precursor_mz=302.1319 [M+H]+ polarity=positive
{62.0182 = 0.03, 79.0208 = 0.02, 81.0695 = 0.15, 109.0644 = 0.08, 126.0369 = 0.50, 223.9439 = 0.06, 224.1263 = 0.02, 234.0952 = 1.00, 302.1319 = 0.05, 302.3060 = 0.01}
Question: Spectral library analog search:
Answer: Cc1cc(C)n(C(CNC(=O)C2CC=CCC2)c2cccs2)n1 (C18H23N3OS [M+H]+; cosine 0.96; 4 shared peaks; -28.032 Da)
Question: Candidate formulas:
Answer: C16H19N3OS (-0.9 ppm), C8H23N5O3S2 (+1.3 ppm), C13H17F2N3O3 (+2.7 ppm), C17H20NO2P (+4.8 ppm); 15 CHNOPSFCl formulas within 5 ppm
Question: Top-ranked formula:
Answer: C16H19N3OS
Question: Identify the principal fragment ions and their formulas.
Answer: 234.0952 C13H16NOS+, 126.0369 C6H8NS+, 81.0695 C6H9+
Question: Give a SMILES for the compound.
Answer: O=C(NCC(c1ccsc1)n1cccn1)C1CC=CCC1
Question: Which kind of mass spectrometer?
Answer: Orbitrap ID-X
Question: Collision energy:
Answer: NCE 20%
